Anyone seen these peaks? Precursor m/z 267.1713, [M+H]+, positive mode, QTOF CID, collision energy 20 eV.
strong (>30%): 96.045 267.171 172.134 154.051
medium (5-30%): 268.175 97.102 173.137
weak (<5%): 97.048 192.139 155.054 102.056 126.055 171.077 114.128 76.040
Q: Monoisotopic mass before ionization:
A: 266.1630
Q: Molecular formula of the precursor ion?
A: C14H23N2O3+
Q: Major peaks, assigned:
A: 172.134 C9H18NO2+, 154.051 C7H8NO3+, 97.102 C7H13+, 96.045 C5H6NO+
Q: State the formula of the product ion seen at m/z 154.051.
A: C7H8NO3+
Q: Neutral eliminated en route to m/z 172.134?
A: C5H5NO
Q: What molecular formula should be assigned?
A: C14H22N2O3
Q: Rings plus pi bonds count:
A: 5
Q: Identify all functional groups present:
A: amide; pyrrolidine
Q: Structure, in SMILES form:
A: Cc1cnc(COCC(=O)N2C(C)CCC2(C)C)o1
